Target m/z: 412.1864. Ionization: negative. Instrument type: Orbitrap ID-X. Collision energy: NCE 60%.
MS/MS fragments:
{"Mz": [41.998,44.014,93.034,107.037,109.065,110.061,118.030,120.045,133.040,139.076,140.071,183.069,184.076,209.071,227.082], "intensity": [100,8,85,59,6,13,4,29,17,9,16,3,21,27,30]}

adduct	[M-H]-
formula	C22H27N3O5
rdbe	11
groups	amide, alcohol, urea, benzene ring
smiles	NC(=O)c1ccccc1Oc1ccc(NC(=O)NC(CCO)C2CCOCC2)cc1
